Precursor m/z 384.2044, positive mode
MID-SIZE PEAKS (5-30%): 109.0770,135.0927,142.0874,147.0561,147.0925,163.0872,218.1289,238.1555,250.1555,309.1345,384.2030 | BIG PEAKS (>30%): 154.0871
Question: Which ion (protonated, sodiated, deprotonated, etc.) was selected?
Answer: [M+H]+
Question: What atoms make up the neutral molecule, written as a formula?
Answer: C20H25N5O3
Question: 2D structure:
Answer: COCCN1C(=O)CC(CNc2nc3ccccc3o2)C1c1cnn(C)c1C
Question: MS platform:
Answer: Bruker timsTOF Pro 2
Question: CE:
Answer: 20/40/60 eV combined
Question: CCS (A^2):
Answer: 192.5
